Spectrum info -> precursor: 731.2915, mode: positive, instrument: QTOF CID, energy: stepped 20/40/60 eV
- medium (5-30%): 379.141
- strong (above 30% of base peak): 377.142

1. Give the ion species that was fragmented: [2M+Na]+
2. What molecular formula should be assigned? C19H22N4OS
